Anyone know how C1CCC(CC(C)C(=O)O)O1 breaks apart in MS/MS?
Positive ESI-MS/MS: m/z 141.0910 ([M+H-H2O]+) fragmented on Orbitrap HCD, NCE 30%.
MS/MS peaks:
High [over 30%]: m/z 71.0492
Mid [5 to 30%]: m/z 41.0387 43.0179 43.0543 95.0494 99.0443
Low [up to 5%]: m/z 67.0543 95.0857 141.0915
